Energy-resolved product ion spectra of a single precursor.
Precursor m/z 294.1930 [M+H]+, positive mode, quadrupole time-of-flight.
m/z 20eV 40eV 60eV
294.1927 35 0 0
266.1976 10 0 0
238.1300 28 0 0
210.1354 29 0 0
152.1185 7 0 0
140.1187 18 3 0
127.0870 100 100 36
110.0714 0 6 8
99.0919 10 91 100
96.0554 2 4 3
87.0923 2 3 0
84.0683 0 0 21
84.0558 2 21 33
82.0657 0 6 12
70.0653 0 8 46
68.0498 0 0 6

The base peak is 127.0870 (C6H11N2O+) when the collision energy is low and 99.0919 (C5H11N2+) when it is high.
{"fragments": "266.1976 C13H24N5O+; 238.1300 C10H16N5O2+; 210.1354 C9H16N5O+; 140.1187 C7H14N3+; 127.0870 C6H11N2O+; 99.0919 C5H11N2+; 84.0683 C4H8N2+; 84.0558 C3H6N3+", "formula": "C14H23N5O2", "smiles": "CCC(C)n1nccc1NC(=O)C(C)N1CCNC(=O)C1"}
